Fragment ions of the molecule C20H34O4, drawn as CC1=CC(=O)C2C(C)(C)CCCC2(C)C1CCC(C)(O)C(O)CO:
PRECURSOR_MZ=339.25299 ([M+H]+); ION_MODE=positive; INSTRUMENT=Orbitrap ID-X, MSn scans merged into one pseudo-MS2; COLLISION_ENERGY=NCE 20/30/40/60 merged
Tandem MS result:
> 30 %: m/z 69.06955; 135.08027; 219.17440; 321.24268; 339.25299
5–30 %: m/z 55.05408; 67.05398; 81.06955; 91.05410; 95.08521; 105.06961; 107.08527; 109.10089; 137.09583; 205.15866; 303.23189
